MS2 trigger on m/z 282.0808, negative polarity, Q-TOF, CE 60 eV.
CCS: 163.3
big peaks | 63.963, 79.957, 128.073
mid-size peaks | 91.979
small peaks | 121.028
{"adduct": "[M-H]-", "formula": "C13H17NO4S", "rdbe": "6", "smiles": "O=C(O)C1CCN(S(=O)(=O)Cc2ccccc2)CC1", "name": "1-phenylmethanesulfonylpiperidine-4-carboxylic acid"}
